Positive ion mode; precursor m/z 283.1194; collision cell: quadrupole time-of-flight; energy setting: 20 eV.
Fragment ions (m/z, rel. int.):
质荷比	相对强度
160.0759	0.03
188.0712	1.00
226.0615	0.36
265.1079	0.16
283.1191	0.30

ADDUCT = [M+H]+
NEUTRAL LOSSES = H2O (water) to 265.1079
FORMULA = C15H14N4O2
RDBE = 11
GROUPS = amide, benzene ring
SMILES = c1(C(=O)Nc2cnccn2)ccc(C(=O)NC2CC2)cc1
